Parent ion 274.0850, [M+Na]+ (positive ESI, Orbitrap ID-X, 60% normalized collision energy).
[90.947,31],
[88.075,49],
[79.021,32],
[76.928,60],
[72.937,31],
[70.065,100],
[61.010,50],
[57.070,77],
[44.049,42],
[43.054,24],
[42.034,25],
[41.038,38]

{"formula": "C13H14FNO3", "fragments": "88.075 C4H10NO+, 70.065 C4H8N+, 57.070 C4H9+, 44.049 C2H6N+, 43.054 C3H7+, 42.034 C2H4N+, 41.038 C3H5+"}
